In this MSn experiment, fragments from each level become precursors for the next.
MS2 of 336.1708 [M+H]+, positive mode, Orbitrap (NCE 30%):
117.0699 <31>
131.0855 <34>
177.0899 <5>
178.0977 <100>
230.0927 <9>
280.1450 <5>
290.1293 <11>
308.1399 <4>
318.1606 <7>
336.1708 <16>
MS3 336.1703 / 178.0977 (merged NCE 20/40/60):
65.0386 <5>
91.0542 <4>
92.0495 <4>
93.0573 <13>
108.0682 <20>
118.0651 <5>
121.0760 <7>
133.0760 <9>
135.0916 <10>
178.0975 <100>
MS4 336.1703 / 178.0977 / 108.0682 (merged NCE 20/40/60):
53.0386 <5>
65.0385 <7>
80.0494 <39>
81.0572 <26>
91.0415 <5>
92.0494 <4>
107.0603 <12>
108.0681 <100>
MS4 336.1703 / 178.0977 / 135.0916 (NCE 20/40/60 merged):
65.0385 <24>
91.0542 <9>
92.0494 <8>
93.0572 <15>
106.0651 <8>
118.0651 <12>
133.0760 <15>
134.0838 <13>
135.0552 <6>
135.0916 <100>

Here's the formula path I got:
C20H22N3O2+, minus C11H10O gives C9H12N3O+, minus C3H4NO gives C6H8N2+
C20H22N3O2+, minus C11H10O gives C9H12N3O+, minus CHNO gives C8H11N2+
Question: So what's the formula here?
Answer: C20H21N3O2
Question: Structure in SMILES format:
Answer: O=C1NCCN1c1cccc(NC(=O)C2(c3ccccc3)CCC2)c1
